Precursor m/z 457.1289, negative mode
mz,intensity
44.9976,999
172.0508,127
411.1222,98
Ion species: [M+HCOO]-
Formula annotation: C21H21ClN4O3
Unsaturation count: 13
Can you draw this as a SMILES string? Cc1cc(OCC(=O)NCCCn2nc(-c3ccncc3)ccc2=O)ccc1Cl
Which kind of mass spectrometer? Orbitrap ID-X
CE: NCE 15%
